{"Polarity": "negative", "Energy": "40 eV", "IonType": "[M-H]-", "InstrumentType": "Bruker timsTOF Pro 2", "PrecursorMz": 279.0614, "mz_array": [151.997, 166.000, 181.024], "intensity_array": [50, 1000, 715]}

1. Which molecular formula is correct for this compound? C13H13FN2O2S
2. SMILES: CN(c1nc2cccc(F)c2s1)C1CC(C(=O)O)C1
